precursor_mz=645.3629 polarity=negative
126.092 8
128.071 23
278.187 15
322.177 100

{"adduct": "[2M-H]-", "formula": "C16H25N3O4", "smiles": "CC(C)(C)c1noc(CCCC(=O)N2CCCC2CC(=O)O)n1", "instrument": "Bruker timsTOF Pro 2", "collision_energy": "stepped 20/40/60 eV", "ccs": "259.6"}
